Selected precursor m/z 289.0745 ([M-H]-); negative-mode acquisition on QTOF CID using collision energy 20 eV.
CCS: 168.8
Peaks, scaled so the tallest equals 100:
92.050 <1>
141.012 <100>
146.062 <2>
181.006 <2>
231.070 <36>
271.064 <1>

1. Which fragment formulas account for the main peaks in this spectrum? 231.070 C13H12ClN2-, 141.012 C7H6ClO-
2. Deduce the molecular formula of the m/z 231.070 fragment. C13H12ClN2-
3. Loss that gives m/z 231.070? C2H2O2
4. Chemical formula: C15H15ClN2O2
5. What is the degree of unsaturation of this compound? 9
6. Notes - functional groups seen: amide; benzene ring; pyridine; aryl chloride
7. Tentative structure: Cc1cc(Cl)ccc1OCC(=O)NCc1cccnc1
